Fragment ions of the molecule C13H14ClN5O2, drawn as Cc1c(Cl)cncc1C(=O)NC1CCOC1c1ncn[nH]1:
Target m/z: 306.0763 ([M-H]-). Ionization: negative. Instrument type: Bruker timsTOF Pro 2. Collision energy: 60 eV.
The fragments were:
- +++ (>30%): 106.0409 96.0198 108.0564 82.0412
- ++ (5-30%): 136.0517 179.0574 68.0247 153.0781 98.0355 107.0490 93.0210 81.0326
